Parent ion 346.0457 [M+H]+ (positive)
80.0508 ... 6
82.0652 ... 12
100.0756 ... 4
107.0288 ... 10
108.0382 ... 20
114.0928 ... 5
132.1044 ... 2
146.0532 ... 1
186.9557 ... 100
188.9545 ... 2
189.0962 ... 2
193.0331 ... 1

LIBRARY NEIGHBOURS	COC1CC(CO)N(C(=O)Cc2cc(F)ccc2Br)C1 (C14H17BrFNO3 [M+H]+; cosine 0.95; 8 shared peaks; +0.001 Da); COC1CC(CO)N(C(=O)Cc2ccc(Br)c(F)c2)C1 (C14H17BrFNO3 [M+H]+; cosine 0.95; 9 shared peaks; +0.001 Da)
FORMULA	C14H17BrFNO3
FRAGMENTS	186.9557 C7H5BrF+, 108.0382 C7H5F+, 82.0652 C5H8N+
GROUPS	amide, alcohol, methoxy, benzene ring, pyrrolidine, aryl fluoride, aryl bromide
SMILES	COC1CC(CO)N(C(=O)Cc2ccc(F)c(Br)c2)C1
INSTRUMENT	Bruker timsTOF Pro 2
COLLISION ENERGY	60 eV
CCS	168.2
